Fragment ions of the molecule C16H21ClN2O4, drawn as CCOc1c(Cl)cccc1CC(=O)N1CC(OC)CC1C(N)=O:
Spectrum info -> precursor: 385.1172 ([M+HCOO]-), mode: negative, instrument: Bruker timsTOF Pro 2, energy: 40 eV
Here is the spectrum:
165.982(1.000) C8H3ClO2-; 111.056(0.535) C5H7N2O-; 143.083(0.264) C6H11N2O2-; 144.082(0.111) C10H10N-; 195.023(0.091); 195.019(0.066)
